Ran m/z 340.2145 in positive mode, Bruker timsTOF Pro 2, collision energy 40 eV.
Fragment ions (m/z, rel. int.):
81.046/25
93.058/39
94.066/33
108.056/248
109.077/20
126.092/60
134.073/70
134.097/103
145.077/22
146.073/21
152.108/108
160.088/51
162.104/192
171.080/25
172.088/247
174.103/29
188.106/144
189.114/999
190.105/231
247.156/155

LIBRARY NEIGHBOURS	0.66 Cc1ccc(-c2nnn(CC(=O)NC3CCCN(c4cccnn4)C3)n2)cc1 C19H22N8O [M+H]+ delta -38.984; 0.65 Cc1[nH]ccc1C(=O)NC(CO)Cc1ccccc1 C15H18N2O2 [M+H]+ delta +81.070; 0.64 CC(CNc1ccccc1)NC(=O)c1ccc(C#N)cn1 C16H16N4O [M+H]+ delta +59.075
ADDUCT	[M+H]+
NEUTRAL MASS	339.2059
FORMULA	C19H25N5O
RDBE	10
NAME	N-[1-(phenylamino)propan-2-yl]-1-(pyrazin-2-yl)piperidine-4-carboxamide
SMILES	CC(CNc1ccccc1)NC(=O)C1CCN(c2cnccn2)CC1
